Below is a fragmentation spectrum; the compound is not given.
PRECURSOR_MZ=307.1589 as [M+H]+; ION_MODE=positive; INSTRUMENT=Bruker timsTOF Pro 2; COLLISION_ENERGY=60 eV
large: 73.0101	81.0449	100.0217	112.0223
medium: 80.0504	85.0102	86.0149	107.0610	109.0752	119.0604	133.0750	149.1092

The [M+H]+ assignment implies a neutral mass of 307.1589 - 1.0073 = 306.1516 Da.
Mass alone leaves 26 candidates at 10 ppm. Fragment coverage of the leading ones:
C15H22N4OS +0.6 ppm, 100%
C12H23FN4O2S -3.1 ppm, 95%
C13H27N2O2PS -4.8 ppm, 95%
C14H27ClN2OS -5.4 ppm, 89%
C8H19FN10S +5.7 ppm, 100%
Explained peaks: C15H22N4OS ties C8H19FN10S. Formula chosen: C15H22N4OS (+0.6 ppm, RDBE 7).
Top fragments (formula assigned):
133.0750 C8H9N2+, loss of C7H14N2OS
112.0223 C5H6NS+, loss of C10H17N3O
109.0752 C6H9N2+, loss of C9H14N2OS
107.0610 C6H7N2+, loss of C9H16N2OS
100.0217 C4H6NS+, loss of C11H17N3O
81.0449 C4H5N2+, loss of C11H18N2OS
80.0504 C5H6N+, loss of C10H17N3OS
Formula C15H22N4OS - structure CCn1cc(C2OCCC2CNCc2scnc2C)cn1.
